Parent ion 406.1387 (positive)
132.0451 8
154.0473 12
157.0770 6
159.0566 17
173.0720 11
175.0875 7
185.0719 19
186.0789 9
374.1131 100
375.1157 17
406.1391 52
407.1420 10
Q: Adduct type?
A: [M+H]+
Q: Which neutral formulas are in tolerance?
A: C20H18F3N3O3 (+3.4 ppm), C14H27Cl2F2N5S (-4.5 ppm), C16H17F2N9S (+4.6 ppm), C20H21ClF5N (+7.8 ppm), C13H23F3N3O6P (+9.3 ppm); 152 CHNOPSFCl formulas within 10 ppm
Q: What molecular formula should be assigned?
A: C20H18F3N3O3
Q: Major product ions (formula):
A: 374.1131 C19H15F3N3O2+
Q: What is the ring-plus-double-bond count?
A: 12
Q: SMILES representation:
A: COCc1nc2cc(NC3CCN(c4ccccc4C(F)(F)F)C3=O)ccc2o1
Q: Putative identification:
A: 3-{[2-(methoxymethyl)-1,3-benzoxazol-5-yl]amino}-1-[2-(trifluoromethyl)phenyl]pyrrolidin-2-one
Q: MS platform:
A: Bruker timsTOF Pro 2
Q: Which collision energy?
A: 20/40/60 eV combined
Q: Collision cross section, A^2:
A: 192.4
